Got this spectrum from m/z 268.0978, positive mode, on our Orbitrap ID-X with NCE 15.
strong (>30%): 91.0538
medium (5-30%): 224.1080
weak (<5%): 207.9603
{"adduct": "[M+H]+", "candidate_formulas": "C11H16F3NOS (+0.2 ppm), C13H14FNO4 (-0.6 ppm), C9H13N7OS (+1.1 ppm), C8H15ClFN5O2 (+2.6 ppm), C7H15FN5O3P (+3.3 ppm); 11 CHNOPSFCl formulas within 5 ppm", "formula": "C13H14FNO4", "diagnostic_ions": "91.0538 = benzyl/tropylium", "smiles": "O=C(O)C1CC(F)CN1C(=O)OCc1ccccc1"}
